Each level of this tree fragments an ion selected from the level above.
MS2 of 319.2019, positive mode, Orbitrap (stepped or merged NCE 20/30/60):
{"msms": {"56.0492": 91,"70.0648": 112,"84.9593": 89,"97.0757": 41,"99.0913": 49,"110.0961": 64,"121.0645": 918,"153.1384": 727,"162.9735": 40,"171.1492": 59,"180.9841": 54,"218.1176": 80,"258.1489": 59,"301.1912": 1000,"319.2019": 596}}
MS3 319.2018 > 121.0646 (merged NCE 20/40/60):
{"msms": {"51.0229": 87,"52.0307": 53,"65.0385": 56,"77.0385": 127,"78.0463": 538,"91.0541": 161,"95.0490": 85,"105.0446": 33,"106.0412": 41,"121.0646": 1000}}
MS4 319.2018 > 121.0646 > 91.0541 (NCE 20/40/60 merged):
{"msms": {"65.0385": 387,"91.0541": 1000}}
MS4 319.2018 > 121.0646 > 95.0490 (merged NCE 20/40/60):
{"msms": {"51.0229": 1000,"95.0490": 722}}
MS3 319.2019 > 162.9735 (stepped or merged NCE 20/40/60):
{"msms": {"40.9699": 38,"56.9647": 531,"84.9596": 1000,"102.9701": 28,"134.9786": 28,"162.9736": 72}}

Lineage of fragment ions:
C18H27N2O3+ -(C10H18N2O2)-> C8H9O+ -(CH2O)-> C7H7+
C18H27N2O3+ -(C10H18N2O2)-> C8H9O+ -(C2H2)-> C6H7O+
What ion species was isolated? [M+H]+. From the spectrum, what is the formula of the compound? C18H26N2O3. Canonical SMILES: C1CN(C(=O)Cc2ccc(OC)cc2)CCN1CC(O)C1CC1.
